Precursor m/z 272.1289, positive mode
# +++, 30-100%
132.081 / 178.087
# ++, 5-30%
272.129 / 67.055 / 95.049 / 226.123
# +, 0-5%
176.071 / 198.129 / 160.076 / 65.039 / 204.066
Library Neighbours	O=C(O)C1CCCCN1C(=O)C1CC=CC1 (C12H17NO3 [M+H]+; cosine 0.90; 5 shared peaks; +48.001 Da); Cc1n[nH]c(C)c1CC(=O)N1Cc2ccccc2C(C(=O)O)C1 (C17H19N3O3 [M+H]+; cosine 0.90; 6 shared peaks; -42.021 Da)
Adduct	[M+H]+
Neutral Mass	271.1208
Formula	C16H17NO3
Smiles	O=C(O)C1CCN(C(=O)C2CC=CC2)c2ccccc21
Name	1-(cyclopent-3-ene-1-carbonyl)-1,2,3,4-tetrahydroquinoline-4-carboxylic acid
Instrument	Bruker timsTOF Pro 2
Collision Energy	20 eV
Ccs	156.6
